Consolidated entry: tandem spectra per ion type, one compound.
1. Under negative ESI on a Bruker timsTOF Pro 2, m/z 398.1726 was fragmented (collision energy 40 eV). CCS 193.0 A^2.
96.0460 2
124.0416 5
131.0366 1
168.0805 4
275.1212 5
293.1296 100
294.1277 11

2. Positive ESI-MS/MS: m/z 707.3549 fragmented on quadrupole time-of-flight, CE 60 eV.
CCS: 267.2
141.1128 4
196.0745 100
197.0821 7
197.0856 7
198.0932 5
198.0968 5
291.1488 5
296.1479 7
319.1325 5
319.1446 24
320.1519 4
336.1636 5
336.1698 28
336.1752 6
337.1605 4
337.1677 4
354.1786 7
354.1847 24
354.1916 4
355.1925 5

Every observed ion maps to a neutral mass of 353.1744 from 398.1726 as [M+HCOO]-; 353.1738 from 707.3549 as [2M+H]+.
1. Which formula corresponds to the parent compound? C20H23N3O3
2. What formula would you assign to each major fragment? from the [2M+H]+ precursor, 336.1698 C20H22N3O2+; 319.1446 C20H19N2O2+; 291.1488 C19H19N2O+; 198.0932 C13H12NO+; 196.0745 C13H10NO+
3. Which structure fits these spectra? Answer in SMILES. Cc1ccc(-c2cncc(C(=O)N3CCCC(O)(CC(N)=O)C3)c2)cc1
